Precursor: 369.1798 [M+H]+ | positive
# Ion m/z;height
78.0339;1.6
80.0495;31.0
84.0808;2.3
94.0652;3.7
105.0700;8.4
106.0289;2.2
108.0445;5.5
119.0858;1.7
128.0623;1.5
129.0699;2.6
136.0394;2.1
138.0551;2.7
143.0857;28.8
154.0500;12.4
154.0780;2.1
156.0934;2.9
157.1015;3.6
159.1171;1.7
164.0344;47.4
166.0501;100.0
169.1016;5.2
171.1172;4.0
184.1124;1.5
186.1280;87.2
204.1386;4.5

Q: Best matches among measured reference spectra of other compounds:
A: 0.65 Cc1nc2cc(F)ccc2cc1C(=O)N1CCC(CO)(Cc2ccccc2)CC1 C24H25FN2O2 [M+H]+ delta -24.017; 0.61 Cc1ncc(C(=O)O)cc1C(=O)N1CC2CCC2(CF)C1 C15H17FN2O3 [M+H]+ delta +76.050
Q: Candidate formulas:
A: C11H26Cl2N10 (+1.7 ppm), C11H25ClF4N6O (+2.9 ppm), C21H24N2O4 (-2.9 ppm), C13H26ClFN6O3 (-3.7 ppm), C13H25FN4O7 (+4.9 ppm); 35 CHNOPSFCl formulas within 5 ppm
Q: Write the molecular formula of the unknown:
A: C21H24N2O4
Q: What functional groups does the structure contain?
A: ester, amide, alcohol, methoxy, benzene ring, pyridine, piperidine
Q: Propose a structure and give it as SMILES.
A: COC(=O)c1cncc(C(=O)N2CCC(C(O)c3ccccc3C)CC2)c1
Q: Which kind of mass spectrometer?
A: Orbitrap ID-X
Q: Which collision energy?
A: 45% (normalized)
